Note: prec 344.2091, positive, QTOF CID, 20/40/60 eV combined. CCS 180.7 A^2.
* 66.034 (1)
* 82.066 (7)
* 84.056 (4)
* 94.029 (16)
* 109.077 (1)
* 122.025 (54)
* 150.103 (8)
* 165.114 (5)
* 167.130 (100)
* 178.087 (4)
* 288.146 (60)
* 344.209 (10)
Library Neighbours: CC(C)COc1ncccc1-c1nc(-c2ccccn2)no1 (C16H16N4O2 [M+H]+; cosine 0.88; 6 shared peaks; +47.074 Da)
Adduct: [M+H]+
Formula: C18H25N5O2
Neutral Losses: C4H8 (butene) to 288.146
Groups: amide; pyridine; piperidine
Smiles: CC(C)COc1ncccc1C(=O)N1CCC(c2nncn2C)CC1
